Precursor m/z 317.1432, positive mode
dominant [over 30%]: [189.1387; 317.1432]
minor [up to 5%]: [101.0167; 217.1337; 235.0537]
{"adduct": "[M+H]+", "candidate_formulas": "C16H20N4OS (+0.4 ppm), C17H26Cl2O (-0.5 ppm), C12H25FO6S (+1.1 ppm), C13H21FN4O2S (-3.2 ppm), C13H18F2N4O3 (+3.9 ppm); 22 CHNOPSFCl formulas within 5 ppm", "formula": "C16H20N4OS", "precursor_ion": "C16H21N4OS+", "fragments": "189.1387 C12H17N2+", "smiles": "O=C(CN1CCC(Cc2cccnc2)CC1)Nc1nccs1", "instrument": "Orbitrap ID-X", "collision_energy": "NCE 20%"}
